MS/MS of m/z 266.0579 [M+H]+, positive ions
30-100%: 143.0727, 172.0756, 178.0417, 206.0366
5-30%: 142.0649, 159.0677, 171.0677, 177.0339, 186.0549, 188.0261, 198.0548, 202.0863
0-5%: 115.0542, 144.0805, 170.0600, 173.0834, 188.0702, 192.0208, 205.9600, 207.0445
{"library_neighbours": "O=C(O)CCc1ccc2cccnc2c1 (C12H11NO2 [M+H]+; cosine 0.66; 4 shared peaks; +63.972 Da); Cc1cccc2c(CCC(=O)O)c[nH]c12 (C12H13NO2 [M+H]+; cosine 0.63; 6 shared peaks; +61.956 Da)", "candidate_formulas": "C13H12ClNO3 (+0.2 ppm), C6H11F4N3O2S (-0.7 ppm), C9H13F2N3S2 (-4.8 ppm); 18 CHNOPSFCl formulas within 5 ppm", "formula": "C13H12ClNO3", "fragments": "206.0366 C11H9ClNO+, 178.0417 C10H9ClN+, 143.0727 C10H9N+", "rdbe": "8", "smiles": "COC(=O)C(O)c1c(C)nc2ccccc2c1Cl", "instrument": "Orbitrap ID-X", "collision_energy": "NCE 60%"}
